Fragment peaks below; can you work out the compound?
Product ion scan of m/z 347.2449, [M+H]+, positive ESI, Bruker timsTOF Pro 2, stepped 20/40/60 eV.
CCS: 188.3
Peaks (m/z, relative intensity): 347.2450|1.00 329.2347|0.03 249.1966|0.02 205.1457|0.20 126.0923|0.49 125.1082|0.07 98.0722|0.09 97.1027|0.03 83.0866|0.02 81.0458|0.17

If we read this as [M+H]+, the neutral should be 347.2449 - 1.0073 = 346.2376 Da.
With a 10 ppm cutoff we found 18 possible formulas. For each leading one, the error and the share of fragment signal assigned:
C16H31FN4O3 -1.1 ppm, 75%
C19H30N4O2 +2.2 ppm, 80%
C17H35N2O3P -2.6 ppm, 60%
C18H35ClN2O2 -3.1 ppm, 60%
C12H27FN10O +6.6 ppm, 77%
Fragments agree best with C19H30N4O2, which has 7 rings plus double bonds and a +2.2 ppm error.
Fragment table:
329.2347 C19H29N4O+, loss of water (H2O)
205.1457 C11H17N4+, loss of C8H14O2
126.0923 C7H12NO+, loss of C12H19N3O
125.1082 C7H13N2+, loss of C12H18N2O2
98.0722 C4H8N3+, loss of C15H23NO2
81.0458 C4H5N2+, loss of C15H26N2O2
Pieces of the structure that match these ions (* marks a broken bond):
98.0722 *NCc1ncc[nH]1
81.0458 *Cc1ncc[nH]1
Correct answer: O=C(CC1CCCCC1)NC1CCC(C(=O)NCc2ncc[nH]2)CC1 with formula C19H30N4O2
